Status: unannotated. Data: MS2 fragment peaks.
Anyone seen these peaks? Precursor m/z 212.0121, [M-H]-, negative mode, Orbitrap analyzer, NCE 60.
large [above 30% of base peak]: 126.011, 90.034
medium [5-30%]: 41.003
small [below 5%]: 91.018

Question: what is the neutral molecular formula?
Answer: C9H8ClNO3
Question: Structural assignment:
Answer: CC(=O)Nc1c(Cl)cccc1C(=O)O
